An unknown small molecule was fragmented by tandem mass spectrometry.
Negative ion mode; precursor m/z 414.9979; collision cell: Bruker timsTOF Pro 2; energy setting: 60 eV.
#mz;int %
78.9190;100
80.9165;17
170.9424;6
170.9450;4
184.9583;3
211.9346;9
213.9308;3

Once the [M-H]- adduct is accounted for, M = 414.9979 + 1.0073 = 416.0052 Da.
Allowing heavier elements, C15H17BrN2O5S fits at +2.5 ppm (RDBE 8).
Assign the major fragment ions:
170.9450 C6H4BrO-, loss of C9H12N2O4S
78.9190 Br-, loss of C15H16N2O5S; bromide
Observed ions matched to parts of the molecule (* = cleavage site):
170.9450 *Oc1ccc(Br)cc1*
The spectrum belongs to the C15H17BrN2O5S compound COc1ccc(Br)cc1S(=O)(=O)N(C)CC(=O)NCc1ccco1.
